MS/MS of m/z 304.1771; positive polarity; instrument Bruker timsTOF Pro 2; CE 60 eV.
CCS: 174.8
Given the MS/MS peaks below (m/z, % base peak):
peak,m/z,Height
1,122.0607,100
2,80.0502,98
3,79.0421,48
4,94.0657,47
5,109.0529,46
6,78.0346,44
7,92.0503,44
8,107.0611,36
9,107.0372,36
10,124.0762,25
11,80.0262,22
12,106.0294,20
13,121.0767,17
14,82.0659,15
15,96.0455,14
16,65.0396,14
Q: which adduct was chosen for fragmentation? [M+H]+
Formula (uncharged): C15H21N5O2
Candidate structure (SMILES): COc1cncc(CN2CC(OC)C(c3cn(C)nn3)C2)c1
